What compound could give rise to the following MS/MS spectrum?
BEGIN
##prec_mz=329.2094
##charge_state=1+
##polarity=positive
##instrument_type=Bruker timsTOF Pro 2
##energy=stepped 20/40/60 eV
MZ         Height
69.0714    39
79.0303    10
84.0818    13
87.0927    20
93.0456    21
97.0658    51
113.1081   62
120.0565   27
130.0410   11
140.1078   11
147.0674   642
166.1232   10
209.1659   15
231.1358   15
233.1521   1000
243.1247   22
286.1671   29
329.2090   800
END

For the [M+H]+ case the neutral comes to 329.2094 - 1.0073 = 328.2021 Da.
Within 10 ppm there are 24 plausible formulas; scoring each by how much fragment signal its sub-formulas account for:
C15H29N4O2P -2.1 ppm, 62%
C19H27F3O +2.2 ppm, 53%
C16H29ClN4O -2.6 ppm, 59%
C17H24N6O +2.9 ppm, 96%
C12H30FN4O3P -5.6 ppm, 55%
Highest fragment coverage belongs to C17H24N6O, which deviates by +2.9 ppm and has RDBE 9.
Peak-by-peak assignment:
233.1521 C11H17N6+, loss of C6H8O
147.0674 C7H7N4+, loss of C10H18N2O
113.1081 C6H13N2+, loss of C11H12N4O
97.0658 C6H9O+, loss of C11H16N6
69.0714 C5H9+, loss of C12H16N6O
Pretty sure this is N#Cc1nccnc1NCCN1CCN(C(=O)C2CCCC2)CC1 - formula checks out as C17H24N6O.
